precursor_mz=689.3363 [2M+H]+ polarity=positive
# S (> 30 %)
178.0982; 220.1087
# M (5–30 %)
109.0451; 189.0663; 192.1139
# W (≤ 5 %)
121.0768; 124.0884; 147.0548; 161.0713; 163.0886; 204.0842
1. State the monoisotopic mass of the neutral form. 344.1649
2. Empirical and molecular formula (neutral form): C18H21FN4O2
3. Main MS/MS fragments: 189.0663 C10H9N2O2+, 147.0548 C8H7N2O+, 109.0451 C7H6F+
4. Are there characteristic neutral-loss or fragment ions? 109.0451 = fluorobenzyl
5. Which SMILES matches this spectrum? O=C(NCc1cccc(F)c1)C1CCC(=O)N(C)C1c1cnn(C)c1
6. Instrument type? Bruker timsTOF Pro 2
7. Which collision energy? 60 eV
8. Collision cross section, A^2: 266.2
